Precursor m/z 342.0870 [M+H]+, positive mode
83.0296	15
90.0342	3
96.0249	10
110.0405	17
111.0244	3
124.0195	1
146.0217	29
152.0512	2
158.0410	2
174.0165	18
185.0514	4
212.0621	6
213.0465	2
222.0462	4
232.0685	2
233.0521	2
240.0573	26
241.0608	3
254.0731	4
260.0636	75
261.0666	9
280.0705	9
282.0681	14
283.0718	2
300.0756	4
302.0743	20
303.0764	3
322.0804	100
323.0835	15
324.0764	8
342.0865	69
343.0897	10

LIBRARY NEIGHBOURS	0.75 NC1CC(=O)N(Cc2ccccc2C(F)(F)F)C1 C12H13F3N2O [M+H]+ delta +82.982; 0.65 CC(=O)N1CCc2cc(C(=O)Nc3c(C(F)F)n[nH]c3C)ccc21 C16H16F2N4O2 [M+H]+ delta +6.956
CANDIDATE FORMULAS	C14H12N7O2P (+2.1 ppm), C11H17ClFN3O6 (+2.1 ppm), C15H11F4N3O2 (+2.9 ppm); 92 CHNOPSFCl formulas within 10 ppm
FORMULA	C15H11F4N3O2
SMILES	CC(=O)Nc1ccc(F)c(NC(=O)c2cccnc2C(F)(F)F)c1
NAME	N-(5-acetamido-2-fluorophenyl)-2-(trifluoromethyl)pyridine-3-carboxamide
INSTRUMENT	Bruker timsTOF Pro 2
COLLISION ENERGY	20/40/60 eV combined
CCS	176.1
